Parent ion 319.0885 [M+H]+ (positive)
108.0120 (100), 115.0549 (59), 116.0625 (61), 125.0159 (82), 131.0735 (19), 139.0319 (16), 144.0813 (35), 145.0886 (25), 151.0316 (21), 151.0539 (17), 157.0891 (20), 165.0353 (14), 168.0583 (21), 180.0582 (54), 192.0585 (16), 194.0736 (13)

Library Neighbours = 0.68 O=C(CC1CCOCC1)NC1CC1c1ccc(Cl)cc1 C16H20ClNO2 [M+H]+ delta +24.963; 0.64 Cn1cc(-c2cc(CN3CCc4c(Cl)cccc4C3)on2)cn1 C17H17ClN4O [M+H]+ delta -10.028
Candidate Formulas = C10H22O7S2 (+1.7 ppm), C13H19ClN2O3S (+2.3 ppm), C12H16FN2O5P (+9.9 ppm); 77 CHNOPSFCl formulas within 10 ppm
Formula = C13H19ClN2O3S
Diagnostic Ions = 125.0159 = chlorobenzyl
Smiles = O=S(=O)(N(C)C)N1CCOC(c2cccc(Cl)c2)C1C
Instrument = Bruker timsTOF Pro 2
Collision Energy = 40 eV
Ccs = 159.8
